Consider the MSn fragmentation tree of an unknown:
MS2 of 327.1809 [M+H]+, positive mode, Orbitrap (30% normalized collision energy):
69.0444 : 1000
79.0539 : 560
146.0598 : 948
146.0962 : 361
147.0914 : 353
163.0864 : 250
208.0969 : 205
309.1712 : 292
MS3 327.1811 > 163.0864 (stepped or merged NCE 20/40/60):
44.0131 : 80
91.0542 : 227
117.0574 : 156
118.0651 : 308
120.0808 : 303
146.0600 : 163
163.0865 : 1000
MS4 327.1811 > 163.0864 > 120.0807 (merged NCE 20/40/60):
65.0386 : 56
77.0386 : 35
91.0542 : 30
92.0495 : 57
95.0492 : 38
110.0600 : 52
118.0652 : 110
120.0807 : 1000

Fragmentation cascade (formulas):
C18H23N4O2+ -(C9H12N2O)-> C9H11N2O+ -(CHNO)-> C8H10N+
1. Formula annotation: C18H22N4O2
2. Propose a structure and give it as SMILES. C1CCc2c(C(=O)NC3CC(Cn4cccn4)CC3O)ccnc21
